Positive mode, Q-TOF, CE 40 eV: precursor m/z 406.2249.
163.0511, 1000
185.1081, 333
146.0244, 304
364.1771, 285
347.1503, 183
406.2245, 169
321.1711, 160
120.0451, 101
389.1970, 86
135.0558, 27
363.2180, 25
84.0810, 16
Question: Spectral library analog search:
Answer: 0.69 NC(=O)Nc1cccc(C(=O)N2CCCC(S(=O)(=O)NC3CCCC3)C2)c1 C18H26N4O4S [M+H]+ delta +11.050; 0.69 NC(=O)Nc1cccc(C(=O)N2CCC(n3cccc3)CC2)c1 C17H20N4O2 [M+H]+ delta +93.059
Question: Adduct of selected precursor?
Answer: [M+H]+
Question: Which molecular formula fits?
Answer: C23H27N5O2
Question: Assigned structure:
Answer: CC(C)n1c(C2CCCN(C(=O)c3cccc(NC(N)=O)c3)C2)nc2ccccc21
